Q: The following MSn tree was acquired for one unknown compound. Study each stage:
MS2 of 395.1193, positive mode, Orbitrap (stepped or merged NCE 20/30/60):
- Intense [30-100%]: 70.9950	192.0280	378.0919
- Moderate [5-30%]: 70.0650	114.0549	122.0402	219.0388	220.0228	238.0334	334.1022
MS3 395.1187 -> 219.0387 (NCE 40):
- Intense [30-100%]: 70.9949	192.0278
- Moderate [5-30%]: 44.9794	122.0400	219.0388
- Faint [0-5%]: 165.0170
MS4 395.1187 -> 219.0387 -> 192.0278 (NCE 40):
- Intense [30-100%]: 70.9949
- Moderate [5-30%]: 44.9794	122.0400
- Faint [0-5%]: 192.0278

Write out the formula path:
C17H20FN4O4S+ -(C6H12N2O4)-> C11H8FN2S+ -(CHN)-> C10H7FNS+
Question: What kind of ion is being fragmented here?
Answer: [M+H]+
Question: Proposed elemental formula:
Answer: C17H19FN4O4S
Question: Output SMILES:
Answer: NC(=O)NCCCC(NC(=O)Cc1csc(-c2ccccc2F)n1)C(=O)O
